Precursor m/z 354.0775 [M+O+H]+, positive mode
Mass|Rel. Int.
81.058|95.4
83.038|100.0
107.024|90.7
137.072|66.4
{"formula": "C16H17Cl2N3O", "fragments": "107.024 C5H3N2O+; 83.038 C4H5NO+; 81.058 C5H7N+", "smiles": "O=C(NCCc1ccc(Cl)cc1Cl)C1CCCc2[nH]ncc21", "instrument": "Bruker timsTOF Pro 2", "collision_energy": "40 eV", "ccs": "175.2"}
